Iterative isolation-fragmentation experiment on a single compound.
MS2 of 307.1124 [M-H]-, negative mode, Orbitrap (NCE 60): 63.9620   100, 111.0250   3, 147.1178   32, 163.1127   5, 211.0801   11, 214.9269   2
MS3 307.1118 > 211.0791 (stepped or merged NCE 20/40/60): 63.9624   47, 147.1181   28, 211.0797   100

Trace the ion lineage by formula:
C15H19N2O3S- -(C4H4N2O)-> C11H15O2S-
{"formula": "C15H20N2O3S", "smiles": "Cc1ccc(C(C)(C)C)cc1S(=O)(=O)Nc1cnoc1C", "name": "5-tert-butyl-2-methyl-N-(5-methyl-1,2-oxazol-4-yl)benzene-1-sulfonamide"}
